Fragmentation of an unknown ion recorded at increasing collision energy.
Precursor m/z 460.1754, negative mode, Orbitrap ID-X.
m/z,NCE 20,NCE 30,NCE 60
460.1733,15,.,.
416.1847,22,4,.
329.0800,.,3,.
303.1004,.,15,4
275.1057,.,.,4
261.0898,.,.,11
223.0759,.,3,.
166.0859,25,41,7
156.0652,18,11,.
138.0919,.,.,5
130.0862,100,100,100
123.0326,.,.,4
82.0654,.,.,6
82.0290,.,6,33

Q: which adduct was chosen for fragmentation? [M-H]-. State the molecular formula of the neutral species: C27H27NO6. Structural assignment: Cc1oc2cc3oc(=O)c(CC(=O)NC(CC(C)C)C(=O)O)c(C)c3cc2c1-c1ccccc1. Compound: EiM07-29288.
